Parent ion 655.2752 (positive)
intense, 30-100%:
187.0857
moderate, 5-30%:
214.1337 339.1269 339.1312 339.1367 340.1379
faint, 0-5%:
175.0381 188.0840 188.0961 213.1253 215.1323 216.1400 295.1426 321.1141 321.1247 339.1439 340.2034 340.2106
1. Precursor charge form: [2M+Na]+
2. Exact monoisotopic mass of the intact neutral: 316.1423
3. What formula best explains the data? C17H20N2O4
4. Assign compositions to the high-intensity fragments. 339.1312 C17H20N2NaO4+, 187.0857 C11H11N2O+
5. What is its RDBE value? 9
6. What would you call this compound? 6-[(3-acetamido-4-methylphenyl)carbamoyl]cyclohex-3-ene-1-carboxylic acid
7. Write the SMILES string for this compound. CC(=O)Nc1cc(NC(=O)C2CC=CCC2C(=O)O)ccc1C
8. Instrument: Bruker timsTOF Pro 2
9. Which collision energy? 60 eV
10. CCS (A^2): 244.2
